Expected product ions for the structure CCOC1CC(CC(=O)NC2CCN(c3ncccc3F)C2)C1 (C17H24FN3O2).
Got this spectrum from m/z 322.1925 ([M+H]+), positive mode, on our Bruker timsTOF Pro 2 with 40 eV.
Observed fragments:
67.0545:3 71.0494:8 95.0493:4 96.0248:5 123.0353:6 125.0511:15 137.0512:5 145.0760:4 148.0564:3 150.0588:7 154.0774:4 163.0669:8 165.0826:100 180.0927:3 182.1092:15 208.0885:12
